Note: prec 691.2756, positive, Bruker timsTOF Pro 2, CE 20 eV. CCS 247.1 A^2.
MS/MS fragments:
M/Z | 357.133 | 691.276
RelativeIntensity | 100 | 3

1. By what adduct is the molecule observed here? [2M+Na]+
2. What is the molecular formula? C19H18N4O2
